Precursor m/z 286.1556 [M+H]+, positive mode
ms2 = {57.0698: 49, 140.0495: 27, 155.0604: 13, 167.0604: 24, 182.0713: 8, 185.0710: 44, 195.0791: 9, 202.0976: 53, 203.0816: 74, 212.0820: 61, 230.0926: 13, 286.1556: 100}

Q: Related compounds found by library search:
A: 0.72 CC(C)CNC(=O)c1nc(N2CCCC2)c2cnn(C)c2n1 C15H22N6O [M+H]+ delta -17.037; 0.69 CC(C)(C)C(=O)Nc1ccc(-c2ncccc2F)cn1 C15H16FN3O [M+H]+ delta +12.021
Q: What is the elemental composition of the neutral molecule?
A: C16H19N3O2
Q: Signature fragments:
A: 57.0698 = butyl cation
Q: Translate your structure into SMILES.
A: CC(C)(C)C(=O)Nc1ccc(-c2cc(CO)ccn2)cn1
Q: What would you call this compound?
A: N-[4-(hydroxymethyl)-[2,3'-bipyridin]-6'-yl]-2,2-dimethylpropanamide
Q: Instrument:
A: Orbitrap ID-X, MSn scans merged into one pseudo-MS2
Q: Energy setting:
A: NCE 20/40/45/60 merged
